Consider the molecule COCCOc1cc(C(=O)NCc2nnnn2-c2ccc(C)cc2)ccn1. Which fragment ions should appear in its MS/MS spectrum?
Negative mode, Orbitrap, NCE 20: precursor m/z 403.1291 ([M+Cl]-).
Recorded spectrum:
INTENSE at m/z 367.1501 324.1331 131.0604.
MODERATE at m/z 42.0091.
